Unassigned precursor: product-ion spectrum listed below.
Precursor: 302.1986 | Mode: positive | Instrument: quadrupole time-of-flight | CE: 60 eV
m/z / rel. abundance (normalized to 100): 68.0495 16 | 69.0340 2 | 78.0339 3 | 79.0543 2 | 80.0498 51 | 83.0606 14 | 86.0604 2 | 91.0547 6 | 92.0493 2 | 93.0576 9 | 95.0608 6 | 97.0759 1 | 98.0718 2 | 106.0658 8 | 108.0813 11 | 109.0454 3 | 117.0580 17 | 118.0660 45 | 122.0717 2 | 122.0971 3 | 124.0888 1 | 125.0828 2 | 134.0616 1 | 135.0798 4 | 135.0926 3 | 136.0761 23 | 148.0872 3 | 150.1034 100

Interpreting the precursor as [M+H]+ gives M = 302.1986 - 1.0073, i.e. 301.1913 Da.
Accurate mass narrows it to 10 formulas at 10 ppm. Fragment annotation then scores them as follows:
C13H24FN5O2 -0.3 ppm, 85%
C14H28N3O2P -2.0 ppm, 79%
C16H23N5O +3.5 ppm, 97%
C13H27N5OS -7.7 ppm, 79%
The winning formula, C16H23N5O, shows a +3.5 ppm deviation and RDBE 8.
Fragment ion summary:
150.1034 C8H12N3+, loss of C8H12N2O
136.0761 C8H10NO+, loss of C8H14N4
118.0660 C8H8N+, loss of C8H16N4O
117.0580 C8H7N+, loss of C8H17N4O
108.0813 C7H10N+, loss of C9H14N4O
106.0658 C7H8N+, loss of C9H16N4O
93.0576 C6H7N+, loss of C10H17N4O
80.0498 C5H6N+, loss of C11H18N4O
68.0495 C4H6N+, loss of C12H18N4O
The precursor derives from N-{2-ethyl-5H,6H,7H,8H-[1,2,4]triazolo[1,5-a]pyridin-8-yl}-4-(1H-pyrrol-1-yl)butanamide (C16H23N5O), SMILES CCc1nc2n(n1)CCCC2NC(=O)CCCn1cccc1.
